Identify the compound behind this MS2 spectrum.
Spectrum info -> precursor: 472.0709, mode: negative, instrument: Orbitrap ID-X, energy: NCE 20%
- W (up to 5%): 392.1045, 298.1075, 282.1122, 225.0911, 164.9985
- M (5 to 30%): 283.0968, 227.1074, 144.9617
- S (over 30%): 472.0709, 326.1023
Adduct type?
[M-H]-
Q: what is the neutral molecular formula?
C24H21Cl2NO5
Resolved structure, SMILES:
COc1cccc(OC)c1-c1ccc(CC(NC(=O)c2c(Cl)cccc2Cl)C(=O)O)cc1
